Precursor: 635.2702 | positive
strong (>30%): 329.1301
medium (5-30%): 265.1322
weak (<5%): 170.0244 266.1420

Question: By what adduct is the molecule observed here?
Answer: [2M+Na]+
Question: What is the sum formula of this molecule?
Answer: C16H22N2O2S
Question: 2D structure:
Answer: CC(CS(C)=O)NC(=O)N1CCC=C(c2ccccc2)C1
Question: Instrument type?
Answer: Bruker timsTOF Pro 2
Question: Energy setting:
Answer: 20/40/60 eV combined
Question: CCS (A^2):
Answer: 243.8
